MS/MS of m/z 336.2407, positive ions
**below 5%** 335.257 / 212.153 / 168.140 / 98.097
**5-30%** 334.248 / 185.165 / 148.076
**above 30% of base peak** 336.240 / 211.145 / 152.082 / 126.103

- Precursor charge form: [M+H]+
- Candidate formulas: C16H34ClN3O2 (-1.6 ppm), C17H29N5O2 (+3.9 ppm), C17H37NOS2 (+5.3 ppm), C12H27F2N9 (-6.9 ppm), C16H33NO6 (+7.9 ppm); 10 CHNOPSFCl formulas within 10 ppm
- Elemental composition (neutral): C17H29N5O2
- What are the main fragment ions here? 211.145 C11H19N2O2+, 185.165 C10H21N2O+, 152.082 C7H10N3O+, 148.076 C9H10NO+, 126.103 C6H12N3+
- The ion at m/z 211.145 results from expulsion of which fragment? C6H11N3
- Sum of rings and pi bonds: 6
- Which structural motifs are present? tertiary amine, urea, piperidine, pyrazole
- Compound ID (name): 3-(3-ethyl-1-methyl-1H-pyrazol-5-yl)-1-{1-[(oxolan-3-yl)methyl]piperidin-4-yl}urea
- Any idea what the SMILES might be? C(C)c1cc(NC(=O)NC2CCN(CC3CCOC3)CC2)n(C)n1
- Instrument: Bruker timsTOF Pro 2
- Collision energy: 20 eV
- Collision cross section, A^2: 188.8
